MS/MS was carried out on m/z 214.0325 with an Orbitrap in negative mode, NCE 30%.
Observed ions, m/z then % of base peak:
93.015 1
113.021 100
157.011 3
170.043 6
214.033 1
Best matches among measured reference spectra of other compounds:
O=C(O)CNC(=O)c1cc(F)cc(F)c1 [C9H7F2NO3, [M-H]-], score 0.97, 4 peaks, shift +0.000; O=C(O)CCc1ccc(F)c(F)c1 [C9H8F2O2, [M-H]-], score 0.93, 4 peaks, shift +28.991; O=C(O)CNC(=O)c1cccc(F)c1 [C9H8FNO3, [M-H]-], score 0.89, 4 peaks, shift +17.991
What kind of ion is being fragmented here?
[M-H]-
Candidate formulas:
C9H7F2NO3 (+1.8 ppm), C6H12Cl2FN3 (+2.5 ppm), C6H8F3NO4 (-3.6 ppm), C5H6FN7S (+3.9 ppm); 7 CHNOPSFCl formulas within 5 ppm
Which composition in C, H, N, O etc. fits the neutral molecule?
C9H7F2NO3
Major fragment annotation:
170.043 C8H6F2NO-, 113.021 C6H3F2-
Total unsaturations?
6
Does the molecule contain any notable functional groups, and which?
carboxylic acid, amide, benzene ring, aryl fluoride
Report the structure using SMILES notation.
O=C(O)CNC(=O)c1ccc(F)c(F)c1
